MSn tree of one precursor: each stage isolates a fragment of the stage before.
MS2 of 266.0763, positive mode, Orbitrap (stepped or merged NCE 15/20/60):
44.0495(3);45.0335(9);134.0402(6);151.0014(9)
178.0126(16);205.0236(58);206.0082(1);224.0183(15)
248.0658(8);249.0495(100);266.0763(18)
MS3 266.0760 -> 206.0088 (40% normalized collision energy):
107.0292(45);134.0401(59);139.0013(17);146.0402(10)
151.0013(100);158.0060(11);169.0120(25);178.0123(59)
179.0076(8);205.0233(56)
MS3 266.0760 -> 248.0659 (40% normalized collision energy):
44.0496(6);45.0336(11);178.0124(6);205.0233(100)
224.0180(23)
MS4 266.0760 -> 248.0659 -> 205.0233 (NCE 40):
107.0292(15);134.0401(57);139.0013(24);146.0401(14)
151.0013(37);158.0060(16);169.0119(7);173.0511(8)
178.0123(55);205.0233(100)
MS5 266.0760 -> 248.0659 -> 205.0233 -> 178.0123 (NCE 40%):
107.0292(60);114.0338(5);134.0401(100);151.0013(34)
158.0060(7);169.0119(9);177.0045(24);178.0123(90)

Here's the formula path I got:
C12H13FN3OS+ -(H2O)-> C12H11FN3S+ -(C2H5N)-> C10H6FN2S+ -(CHN)-> C9H5FNS+
Question: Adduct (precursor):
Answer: [M+H]+
Question: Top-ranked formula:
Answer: C12H12FN3OS
Question: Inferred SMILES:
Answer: NCCNC(=O)c1ncsc1-c1cccc(F)c1
